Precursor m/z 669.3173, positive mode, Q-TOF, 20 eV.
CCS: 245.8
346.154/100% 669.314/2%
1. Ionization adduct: [2M+Na]+
2. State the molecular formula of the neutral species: C19H21N3O2
